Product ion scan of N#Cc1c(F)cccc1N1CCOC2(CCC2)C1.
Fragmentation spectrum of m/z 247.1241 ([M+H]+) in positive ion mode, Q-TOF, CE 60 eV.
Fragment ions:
strong (>30%): 75.023 89.039 95.029 [C6H4F+] 100.019 [C7H2N+] 101.039 107.030 [C7H4F+] 109.046 [C7H6F+] 120.025 [C7H3FN+] 122.040 [C7H5FN+] 127.030 [C8H3N2+] 128.049 [C9H6N+] 133.033 [C8H4FN+] 134.040 [C8H5FN+] 135.048 [C8H6FN+] 146.040 [C9H5FN+] 147.036 [C8H4FN2+] 148.056 [C9H7FN+] 160.043 [C9H5FN2+] 184.056 [C12H7FN+] 185.063 [C12H8FN+]
CCS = 150.9
